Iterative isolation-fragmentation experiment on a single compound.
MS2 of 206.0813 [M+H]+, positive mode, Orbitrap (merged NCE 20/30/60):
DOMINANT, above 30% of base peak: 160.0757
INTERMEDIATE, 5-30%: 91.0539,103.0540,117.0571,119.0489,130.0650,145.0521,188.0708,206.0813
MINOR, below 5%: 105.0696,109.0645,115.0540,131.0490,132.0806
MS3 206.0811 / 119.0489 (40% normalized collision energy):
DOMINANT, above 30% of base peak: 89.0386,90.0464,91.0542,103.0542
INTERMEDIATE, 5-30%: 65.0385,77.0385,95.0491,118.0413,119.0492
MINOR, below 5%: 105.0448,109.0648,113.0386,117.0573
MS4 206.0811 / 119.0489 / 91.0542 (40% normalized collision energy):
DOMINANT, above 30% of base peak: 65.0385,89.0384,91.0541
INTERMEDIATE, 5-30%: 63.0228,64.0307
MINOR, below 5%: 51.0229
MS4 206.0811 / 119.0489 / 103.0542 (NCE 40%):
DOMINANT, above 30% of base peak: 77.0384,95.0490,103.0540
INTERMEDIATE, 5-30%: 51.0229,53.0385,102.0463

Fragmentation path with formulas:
C11H12NO3+, minus C3H5NO2 gives C8H7O+, minus CO gives C7H7+
C11H12NO3+, minus C3H5NO2 gives C8H7O+, minus O gives C8H7+
1. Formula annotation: C11H11NO3
2. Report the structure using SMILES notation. O=C(O)CN1CCc2ccccc2C1=O
